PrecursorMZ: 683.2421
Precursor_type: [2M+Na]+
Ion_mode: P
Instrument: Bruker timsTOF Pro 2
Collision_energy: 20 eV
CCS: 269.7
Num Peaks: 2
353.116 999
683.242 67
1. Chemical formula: C15H18N6OS
